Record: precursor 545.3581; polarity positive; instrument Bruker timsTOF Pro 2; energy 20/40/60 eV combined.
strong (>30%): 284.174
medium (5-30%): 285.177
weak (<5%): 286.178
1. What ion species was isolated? [2M+Na]+
2. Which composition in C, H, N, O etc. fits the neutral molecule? C15H23N3O
